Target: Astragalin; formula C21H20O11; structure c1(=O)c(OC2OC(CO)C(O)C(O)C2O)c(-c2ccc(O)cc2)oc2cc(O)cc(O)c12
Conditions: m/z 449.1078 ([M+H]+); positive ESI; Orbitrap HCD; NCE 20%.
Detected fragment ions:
85.028   103
97.028   33
127.038   41
145.049   45
242.028   47
287.055   999
